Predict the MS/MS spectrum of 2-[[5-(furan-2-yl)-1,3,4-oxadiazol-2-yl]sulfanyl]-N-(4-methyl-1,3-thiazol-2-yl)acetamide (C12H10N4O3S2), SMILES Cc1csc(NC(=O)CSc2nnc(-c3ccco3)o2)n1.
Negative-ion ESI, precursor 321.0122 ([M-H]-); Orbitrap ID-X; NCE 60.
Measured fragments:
Major: [138.0125 135.0194 57.9752 41.9981 115.9806]
Moderate: [79.0184 66.0092 166.9913]
